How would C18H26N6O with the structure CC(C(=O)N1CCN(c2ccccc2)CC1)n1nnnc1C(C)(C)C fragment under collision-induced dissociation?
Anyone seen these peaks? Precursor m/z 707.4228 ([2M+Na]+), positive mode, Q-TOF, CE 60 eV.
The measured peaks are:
# Large, > 30 %
217.1346 [C13H17N2O+],300.2072,365.2060 [C18H26N6NaO+],281.1379,161.1086 [C10H13N2+]
# Medium, 5–30 %
212.0921,184.0976 [C10H13N2Na+],106.0639 [C5H9NNa+]
